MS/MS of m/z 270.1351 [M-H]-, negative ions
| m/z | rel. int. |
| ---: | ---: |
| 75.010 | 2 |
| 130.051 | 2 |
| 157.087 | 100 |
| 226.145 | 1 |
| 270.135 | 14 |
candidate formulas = C13H21NO5 (+1.5 ppm), C14H25NS2 (-1.7 ppm), C10H22FNO6 (-2.7 ppm), C8H22ClN5O3 (+4.6 ppm), C12H22N3O2P (-9.5 ppm); 12 CHNOPSFCl formulas within 10 ppm
formula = C13H21NO5
precursor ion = C13H20NO5-
smiles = O=C(O)C1COCCN1C(=O)COC1CCCCC1
instrument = Bruker timsTOF Pro 2
collision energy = stepped 20/40/60 eV
